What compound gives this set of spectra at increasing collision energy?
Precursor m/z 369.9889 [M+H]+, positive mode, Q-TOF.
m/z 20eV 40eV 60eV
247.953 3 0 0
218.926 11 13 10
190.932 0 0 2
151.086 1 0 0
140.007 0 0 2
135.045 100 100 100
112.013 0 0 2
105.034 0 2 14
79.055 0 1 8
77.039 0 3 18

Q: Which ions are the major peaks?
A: 218.926 C7H2BrF2O+; 77.039 C6H5+
Q: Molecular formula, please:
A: C15H10BrF2NO3
Q: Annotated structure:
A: O=C(NCc1ccc2c(c1)OCO2)c1c(F)cc(Br)cc1F
Q: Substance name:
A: N-[(1,3-dioxaindan-5-yl)methyl]-4-bromo-2,6-difluorobenzamide
